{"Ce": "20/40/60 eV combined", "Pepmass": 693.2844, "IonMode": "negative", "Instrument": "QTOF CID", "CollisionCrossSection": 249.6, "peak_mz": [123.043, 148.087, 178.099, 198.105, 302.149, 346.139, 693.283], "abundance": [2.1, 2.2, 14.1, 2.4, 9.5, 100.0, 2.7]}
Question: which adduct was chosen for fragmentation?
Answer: [2M-H]-
Question: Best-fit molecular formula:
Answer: C15H20F3N3O3
Question: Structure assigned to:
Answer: rac-(3R,5S)-1-[1-(2-methylpropyl)-1H-pyrazole-4-carbonyl]-5-(trifluoromethyl)piperidine-3-carboxylic acid
Question: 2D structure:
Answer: CC(C)Cn1cc(C(=O)N2CC(C(=O)O)CC(C(F)(F)F)C2)cn1
